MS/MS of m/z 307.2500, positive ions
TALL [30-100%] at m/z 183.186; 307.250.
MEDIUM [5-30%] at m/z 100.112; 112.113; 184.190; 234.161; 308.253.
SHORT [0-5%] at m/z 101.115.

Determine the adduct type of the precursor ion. [M+H]+
So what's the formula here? C17H30N4O
Can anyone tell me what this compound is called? {2-[2-(5-cyclobutyl-1,3,4-oxadiazol-2-yl)piperidin-1-yl]ethyl}diethylamine
Molecular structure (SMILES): C1CCCC(c2nnc(C3CCC3)o2)N1CCN(CC)CC
Which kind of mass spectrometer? Bruker timsTOF Pro 2
Energy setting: 20 eV
Collision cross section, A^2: 176.1
